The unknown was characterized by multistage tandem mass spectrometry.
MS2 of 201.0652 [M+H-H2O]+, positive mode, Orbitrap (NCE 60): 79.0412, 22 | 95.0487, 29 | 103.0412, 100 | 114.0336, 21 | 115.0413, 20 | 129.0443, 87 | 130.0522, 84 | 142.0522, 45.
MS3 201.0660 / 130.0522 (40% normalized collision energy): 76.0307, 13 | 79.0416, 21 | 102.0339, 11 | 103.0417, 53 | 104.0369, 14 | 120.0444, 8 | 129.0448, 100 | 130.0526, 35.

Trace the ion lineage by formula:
C11H9N2O2+, minus C3H3O2 gives C8H6N2+
{"formula": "C11H10N2O3", "smiles": "COc1cccc(-n2ccc(C(=O)O)n2)c1"}
